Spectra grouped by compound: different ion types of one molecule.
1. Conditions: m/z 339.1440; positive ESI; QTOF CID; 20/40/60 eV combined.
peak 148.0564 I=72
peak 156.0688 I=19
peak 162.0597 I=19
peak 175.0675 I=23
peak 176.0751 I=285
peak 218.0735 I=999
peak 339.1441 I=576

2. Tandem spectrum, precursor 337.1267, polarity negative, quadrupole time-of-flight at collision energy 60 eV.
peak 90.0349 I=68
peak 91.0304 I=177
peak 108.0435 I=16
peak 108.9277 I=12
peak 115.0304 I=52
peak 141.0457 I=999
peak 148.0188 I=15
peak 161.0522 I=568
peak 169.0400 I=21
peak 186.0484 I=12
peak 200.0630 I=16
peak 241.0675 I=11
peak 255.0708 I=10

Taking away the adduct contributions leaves 338.1367 from 339.1440 as [M+H]+, 338.1340 from 337.1267 as [M-H]-.
Question: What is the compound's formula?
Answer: C16H17F3N4O
Question: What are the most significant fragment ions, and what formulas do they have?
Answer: from the [M-H]- precursor, 161.0522 C9H6FN2-; 141.0457 C9H5N2-; 91.0304 C5H3N2-
Question: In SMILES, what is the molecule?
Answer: O=C(NCc1ccc(-n2ccnc2)c(F)c1)N1CCCC1C(F)F
